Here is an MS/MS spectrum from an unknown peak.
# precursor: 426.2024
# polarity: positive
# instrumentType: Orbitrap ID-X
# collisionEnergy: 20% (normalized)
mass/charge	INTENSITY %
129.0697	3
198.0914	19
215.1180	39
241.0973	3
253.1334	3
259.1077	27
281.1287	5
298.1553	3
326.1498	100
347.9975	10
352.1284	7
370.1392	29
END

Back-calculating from [M+H]+, 426.2024 - 1.0073 yields a neutral mass of 425.1951 Da.
Only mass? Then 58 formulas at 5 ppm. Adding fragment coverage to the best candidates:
C23H27N3O5 +0.1 ppm, 96%
C21H29F2N3O2S +0.6 ppm, 94%
C17H28N7O4P +2.6 ppm, 94%
Most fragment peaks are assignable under C23H27N3O5, so it is kept (+0.1 ppm, RDBE 12).
Interpreting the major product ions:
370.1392 C19H20N3O5+, loss of butene (C4H8)
352.1284 C19H18N3O4+, loss of C4H10O
326.1498 C18H20N3O3+, loss of a Boc group, as isobutene + CO2 (C5H8O2)
281.1287 C17H17N2O2+, loss of C6H11NO3
259.1077 C14H15N2O3+, loss of C9H13NO2
215.1180 C13H15N2O+, loss of C10H13NO4
198.0914 C13H12NO+, loss of C10H16N2O4
Which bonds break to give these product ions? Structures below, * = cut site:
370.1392 *OC(=O)NCCCC#Cc1cccc2c1CN(C1CCC(=O)NC1=O)C2=O
352.1284 *C(=O)NCCCC#Cc1cccc2c1CN(C1CCC(=O)NC1=O)C2=O
326.1498 *NCCCC#Cc1cccc2c1CN(C1CCC(=O)NC1=O)C2=O
259.1077 *OC(=O)NCCCC#Cc1cccc2c1CN(*)C2=O
The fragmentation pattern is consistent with CC(C)(C)OC(=O)NCCCC#Cc1cccc2c1CN(C1CCC(=O)NC1=O)C2=O, formula C23H27N3O5.
